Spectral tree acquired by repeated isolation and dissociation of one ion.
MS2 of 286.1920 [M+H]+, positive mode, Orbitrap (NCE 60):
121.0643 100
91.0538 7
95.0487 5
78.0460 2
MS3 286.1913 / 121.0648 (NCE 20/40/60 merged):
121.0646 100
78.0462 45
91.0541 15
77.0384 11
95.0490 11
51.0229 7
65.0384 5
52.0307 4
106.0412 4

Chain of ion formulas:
C17H24N3O+, minus C9H15N3 gives C8H9O+
Formula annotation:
C17H23N3O
Assign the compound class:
Benzenoids > Benzene and substituted derivatives > Benzylamines
Common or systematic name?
Mepyramine
Structural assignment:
C(CN(Cc1ccc(OC)cc1)c1ccccn1)N(C)C
